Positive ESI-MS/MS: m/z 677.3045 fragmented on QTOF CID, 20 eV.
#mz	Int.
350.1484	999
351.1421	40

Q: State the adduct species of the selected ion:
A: [2M+Na]+
Q: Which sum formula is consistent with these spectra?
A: C18H21N3O3
